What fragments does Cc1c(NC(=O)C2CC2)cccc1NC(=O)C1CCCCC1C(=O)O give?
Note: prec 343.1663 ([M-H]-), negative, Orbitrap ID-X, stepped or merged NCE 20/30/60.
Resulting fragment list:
mass, int, assignment
153.0548, 1000, C8H9O3-
189.1023, 966, C11H13N2O-
343.1649, 681, C19H23N2O4-
171.0918, 610, C11H11N2-
121.0763, 219, C7H9N2-
109.0652, 219, C7H9O-
325.1545, 130, C19H21N2O3-
147.0554, 103, C8H7N2O-
